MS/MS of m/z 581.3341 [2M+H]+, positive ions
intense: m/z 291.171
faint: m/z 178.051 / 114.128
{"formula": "C16H22N2O3", "precursor_ion": "C32H45N4O6+", "fragments": "291.171 C16H23N2O3+", "smiles": "CC(=O)Nc1ccc(O)c(C(=O)N2CCCCCCC2)c1", "instrument": "Bruker timsTOF Pro 2", "collision_energy": "40 eV", "ccs": "237.3"}
